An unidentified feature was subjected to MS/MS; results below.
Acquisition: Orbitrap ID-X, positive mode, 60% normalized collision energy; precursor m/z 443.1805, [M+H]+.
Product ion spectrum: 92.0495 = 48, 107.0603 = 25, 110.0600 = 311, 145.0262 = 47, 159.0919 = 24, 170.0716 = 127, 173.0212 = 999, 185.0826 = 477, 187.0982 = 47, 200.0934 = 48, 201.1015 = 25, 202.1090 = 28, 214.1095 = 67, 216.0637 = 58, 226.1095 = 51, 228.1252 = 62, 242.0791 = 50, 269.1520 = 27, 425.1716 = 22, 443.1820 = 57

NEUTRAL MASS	442.1729
FORMULA	C22H21F3N6O
GROUPS	amide, aniline nitrogen, benzene ring, pyridine, piperazine, trifluoromethyl
SMILES	Cc1cccc(Nc2ccc(N3CCN(C(=O)c4cccc(C(F)(F)F)c4)CC3)nn2)n1
